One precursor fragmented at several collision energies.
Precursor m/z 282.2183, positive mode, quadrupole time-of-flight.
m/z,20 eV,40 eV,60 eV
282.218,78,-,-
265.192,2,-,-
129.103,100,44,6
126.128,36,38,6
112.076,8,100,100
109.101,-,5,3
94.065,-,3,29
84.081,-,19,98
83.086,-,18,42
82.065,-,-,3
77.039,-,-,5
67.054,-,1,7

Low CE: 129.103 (C6H13N2O+) most intense. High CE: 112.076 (C6H10NO+) most intense.
1. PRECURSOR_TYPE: [M+H]+
2. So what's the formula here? C15H27N3O2
3. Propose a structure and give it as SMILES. NC(=O)C1CCN(C(=O)C(N)CC2CCCCC2)CC1
4. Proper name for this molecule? 1-(2-amino-3-cyclohexylpropanoyl)piperidine-4-carboxamide
